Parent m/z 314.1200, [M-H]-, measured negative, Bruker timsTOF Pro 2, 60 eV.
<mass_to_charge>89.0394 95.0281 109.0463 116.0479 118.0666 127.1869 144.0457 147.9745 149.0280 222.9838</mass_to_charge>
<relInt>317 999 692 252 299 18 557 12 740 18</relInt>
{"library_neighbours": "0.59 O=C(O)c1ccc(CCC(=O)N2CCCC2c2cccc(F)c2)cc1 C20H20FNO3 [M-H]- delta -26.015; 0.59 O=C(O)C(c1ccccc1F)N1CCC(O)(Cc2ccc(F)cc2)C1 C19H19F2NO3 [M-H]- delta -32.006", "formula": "C18H18FNO3", "fragments": "149.0280 C8H4FNO-; 144.0457 C9H6NO-; 118.0666 C8H8N-; 109.0463 C7H6F-; 89.0394 C7H5-", "name": "4-(2-{[(2-fluorophenyl)methyl](methyl)carbamoyl}ethyl)benzoic acid", "smiles": "CN(Cc1ccccc1F)C(=O)CCc1ccc(C(=O)O)cc1"}
